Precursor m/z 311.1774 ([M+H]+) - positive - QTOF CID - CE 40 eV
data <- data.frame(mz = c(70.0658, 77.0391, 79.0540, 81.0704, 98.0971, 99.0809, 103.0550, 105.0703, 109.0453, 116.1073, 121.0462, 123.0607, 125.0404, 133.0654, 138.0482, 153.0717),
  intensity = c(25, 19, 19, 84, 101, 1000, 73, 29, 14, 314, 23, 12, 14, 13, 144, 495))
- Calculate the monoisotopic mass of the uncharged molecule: 310.1693
- What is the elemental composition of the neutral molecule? C16H23FN2O3
- Which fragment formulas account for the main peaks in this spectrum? 153.0717 C9H10FO+, 116.1073 C6H14NO+, 99.0809 C6H11O+
- Please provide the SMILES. COc1cc(C(C)NC(=O)NC(C)C2CCCO2)ccc1F
